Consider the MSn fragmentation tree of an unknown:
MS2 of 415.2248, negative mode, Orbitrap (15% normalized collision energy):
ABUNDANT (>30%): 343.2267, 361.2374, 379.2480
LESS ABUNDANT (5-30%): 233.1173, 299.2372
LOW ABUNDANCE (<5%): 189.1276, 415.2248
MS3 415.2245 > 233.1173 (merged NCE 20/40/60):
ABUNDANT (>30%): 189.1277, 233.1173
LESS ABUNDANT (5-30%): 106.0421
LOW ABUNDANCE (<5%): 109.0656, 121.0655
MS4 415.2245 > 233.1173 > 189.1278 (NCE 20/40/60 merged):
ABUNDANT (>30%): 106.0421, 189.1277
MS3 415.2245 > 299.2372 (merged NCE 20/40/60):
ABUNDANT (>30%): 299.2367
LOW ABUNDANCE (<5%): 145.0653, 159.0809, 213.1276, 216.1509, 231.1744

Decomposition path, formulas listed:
C22H36ClO5- -(C8H19ClO2)-> C14H17O3- -(CO2)-> C13H17O-
C22H36ClO5- -(CH5ClO4)-> C21H31O-
adduct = [M+Cl]-
formula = C22H36O5
name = Limaprost
smiles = CCCCC(C)CC(O)C=CC1C(O)CC(=O)C1CCCCC=CC(=O)O
